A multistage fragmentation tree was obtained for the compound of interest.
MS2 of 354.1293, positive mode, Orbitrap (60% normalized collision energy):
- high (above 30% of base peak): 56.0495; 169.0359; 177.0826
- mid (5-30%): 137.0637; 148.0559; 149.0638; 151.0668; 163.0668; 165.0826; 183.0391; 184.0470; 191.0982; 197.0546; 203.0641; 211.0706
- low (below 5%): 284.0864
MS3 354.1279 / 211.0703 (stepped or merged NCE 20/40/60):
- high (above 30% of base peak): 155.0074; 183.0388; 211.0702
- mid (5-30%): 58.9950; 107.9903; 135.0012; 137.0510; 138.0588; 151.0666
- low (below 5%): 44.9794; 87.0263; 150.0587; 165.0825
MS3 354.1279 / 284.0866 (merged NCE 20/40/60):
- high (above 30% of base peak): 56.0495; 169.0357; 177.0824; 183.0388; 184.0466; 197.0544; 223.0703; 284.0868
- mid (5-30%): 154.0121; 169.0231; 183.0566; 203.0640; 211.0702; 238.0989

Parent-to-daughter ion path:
C16H21FN3O3S+, minus C6H9NO3 gives C10H12FN2S+
C16H21FN3O3S+, minus C4H6O gives C12H15FN3O2S+
adduct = [M+H]+
formula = C16H20FN3O3S
class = Organoheterocyclic compounds > Thiazinanes > Thiomorpholines
smiles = CC(=O)NCC1CN(c2ccc(N3CCSCC3)c(F)c2)C(=O)O1
name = Sutezolid
